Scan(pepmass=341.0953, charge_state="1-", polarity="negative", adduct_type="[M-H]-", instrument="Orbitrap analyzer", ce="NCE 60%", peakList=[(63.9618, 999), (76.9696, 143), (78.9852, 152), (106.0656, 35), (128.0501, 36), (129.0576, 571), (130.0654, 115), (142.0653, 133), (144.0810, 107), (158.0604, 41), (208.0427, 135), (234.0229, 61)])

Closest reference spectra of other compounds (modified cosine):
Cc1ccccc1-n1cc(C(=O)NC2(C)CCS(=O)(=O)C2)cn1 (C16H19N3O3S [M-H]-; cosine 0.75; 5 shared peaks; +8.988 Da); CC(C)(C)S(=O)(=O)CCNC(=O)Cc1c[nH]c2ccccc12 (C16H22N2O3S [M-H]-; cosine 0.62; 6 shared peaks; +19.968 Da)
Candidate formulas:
C21H14F4 (-1.7 ppm), C18H18N2O3S (-3.6 ppm), C14H14N8OS (+4.2 ppm); 44 CHNOPSFCl formulas within 5 ppm
State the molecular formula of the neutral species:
C18H18N2O3S
Major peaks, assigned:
234.0229 C11H8NO3S-; 208.0427 C10H10NO2S-; 130.0654 C9H8N-; 129.0576 C9H7N-; 128.0501 C9H6N-; 78.9852 CH3O2S-; 76.9696 CHO2S-; 63.9618 O2S-
Molecular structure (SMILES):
Cc1ccc(NC(=O)CS(=O)(=O)c2cn(C)c3ccccc23)cc1
